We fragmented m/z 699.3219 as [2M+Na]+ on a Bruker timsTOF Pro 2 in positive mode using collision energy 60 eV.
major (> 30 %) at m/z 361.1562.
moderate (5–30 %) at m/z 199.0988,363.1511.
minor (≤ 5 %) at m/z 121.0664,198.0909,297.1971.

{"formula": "C17H26N2O3S", "smiles": "COc1ccccc1CN(C1CC1)S(=O)(=O)N1CCCCCC1"}
